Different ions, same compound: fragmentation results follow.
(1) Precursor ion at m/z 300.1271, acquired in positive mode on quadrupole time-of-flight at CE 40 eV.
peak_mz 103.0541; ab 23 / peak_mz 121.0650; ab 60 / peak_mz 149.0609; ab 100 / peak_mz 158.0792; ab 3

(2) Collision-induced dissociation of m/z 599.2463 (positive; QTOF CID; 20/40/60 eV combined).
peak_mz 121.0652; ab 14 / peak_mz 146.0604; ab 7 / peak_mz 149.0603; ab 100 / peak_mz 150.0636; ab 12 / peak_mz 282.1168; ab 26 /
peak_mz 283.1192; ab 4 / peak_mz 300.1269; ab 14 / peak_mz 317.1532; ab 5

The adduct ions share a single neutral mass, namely 299.1198 from 300.1271 as [M+H]+; 299.1195 from 599.2463 as [2M+H]+.
State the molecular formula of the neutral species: C14H21NO4S
Assign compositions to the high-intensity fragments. from the [M+H]+ precursor, 149.0609 C9H9O2+, 121.0650 C8H9O+, 103.0541 C8H7+
Q: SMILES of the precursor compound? Cc1cc(CNS(=O)(=O)CC(C)(C)C)ccc1C(=O)O
Proposed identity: 4-[(2,2-dimethylpropanesulfonamido)methyl]-2-methylbenzoic acid
